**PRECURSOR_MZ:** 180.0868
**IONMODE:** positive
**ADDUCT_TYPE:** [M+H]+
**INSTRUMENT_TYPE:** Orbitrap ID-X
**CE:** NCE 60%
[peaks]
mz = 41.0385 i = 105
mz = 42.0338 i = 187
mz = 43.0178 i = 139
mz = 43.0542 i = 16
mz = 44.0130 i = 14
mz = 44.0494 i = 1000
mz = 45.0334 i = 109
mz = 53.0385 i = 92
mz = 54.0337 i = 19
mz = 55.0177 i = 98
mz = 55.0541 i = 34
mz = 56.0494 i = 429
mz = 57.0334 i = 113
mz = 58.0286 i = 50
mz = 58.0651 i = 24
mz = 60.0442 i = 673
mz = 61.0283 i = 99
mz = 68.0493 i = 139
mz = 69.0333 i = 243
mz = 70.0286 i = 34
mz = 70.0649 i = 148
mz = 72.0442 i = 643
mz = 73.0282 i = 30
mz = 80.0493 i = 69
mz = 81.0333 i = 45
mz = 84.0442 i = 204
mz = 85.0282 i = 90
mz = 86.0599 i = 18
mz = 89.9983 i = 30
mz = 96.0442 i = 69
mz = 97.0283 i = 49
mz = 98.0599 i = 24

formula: C6H13NO5
smiles: NC(C=O)C(O)C(O)C(O)CO
reported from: Escherichia coli
